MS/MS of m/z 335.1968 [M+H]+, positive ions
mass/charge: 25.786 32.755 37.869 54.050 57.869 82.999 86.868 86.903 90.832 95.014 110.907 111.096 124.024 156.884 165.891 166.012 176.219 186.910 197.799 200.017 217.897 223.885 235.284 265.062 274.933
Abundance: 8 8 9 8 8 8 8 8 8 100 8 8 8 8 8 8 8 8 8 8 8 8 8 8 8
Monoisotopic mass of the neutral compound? 334.1893. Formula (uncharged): C18H26N2O4. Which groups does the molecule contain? amide; piperidine; furan. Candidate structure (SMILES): O=C(CCC1CCCCO1)NC1CCN(C(=O)c2ccco2)CC1. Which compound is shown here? N-[1-(furan-2-carbonyl)piperidin-4-yl]-3-(oxan-2-yl)propanamide. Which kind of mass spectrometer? Bruker timsTOF Pro 2. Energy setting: 60 eV. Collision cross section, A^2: 267.3.
